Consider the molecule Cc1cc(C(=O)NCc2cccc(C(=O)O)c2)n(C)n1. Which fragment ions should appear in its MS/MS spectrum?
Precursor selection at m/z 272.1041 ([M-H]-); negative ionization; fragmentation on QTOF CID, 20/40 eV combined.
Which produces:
{"mz": [95.062, 104.051, 132.045, 138.068, 176.034, 213.091, 228.114, 272.105], "intensity": [43, 26, 7, 100, 3, 45, 91, 90]}
CCS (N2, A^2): 177.0
